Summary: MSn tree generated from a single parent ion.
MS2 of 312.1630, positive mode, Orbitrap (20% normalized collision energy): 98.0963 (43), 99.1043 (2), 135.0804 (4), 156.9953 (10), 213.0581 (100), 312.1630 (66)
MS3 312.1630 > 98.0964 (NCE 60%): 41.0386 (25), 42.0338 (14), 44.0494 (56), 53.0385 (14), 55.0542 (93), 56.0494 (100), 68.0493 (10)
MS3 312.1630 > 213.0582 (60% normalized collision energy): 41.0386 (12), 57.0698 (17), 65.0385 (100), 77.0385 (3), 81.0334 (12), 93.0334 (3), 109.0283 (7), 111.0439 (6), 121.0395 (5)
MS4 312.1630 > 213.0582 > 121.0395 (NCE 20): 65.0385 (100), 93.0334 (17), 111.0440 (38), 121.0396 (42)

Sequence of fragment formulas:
C16H26NO3S+ -(C10H14O3S)-> C6H12N+
C16H26NO3S+ -(C6H13N)-> C10H13O3S+
Determine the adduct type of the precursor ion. [M+H]+
Formula: C16H25NO3S
Inferred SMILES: CCCCOc1ccc(S(=O)(=O)N2CCCCCC2)cc1
